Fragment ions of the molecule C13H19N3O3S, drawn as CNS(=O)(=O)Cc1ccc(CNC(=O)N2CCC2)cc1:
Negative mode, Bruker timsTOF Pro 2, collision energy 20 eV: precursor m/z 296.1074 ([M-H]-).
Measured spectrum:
64.972, 0.032; 92.989, 0.281; 99.056, 0.066; 118.067, 0.028; 118.069, 0.022;
132.082, 0.493; 196.045, 0.092; 232.145, 0.039; 239.049, 0.209; 296.108, 1.000
CCS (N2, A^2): 168.0
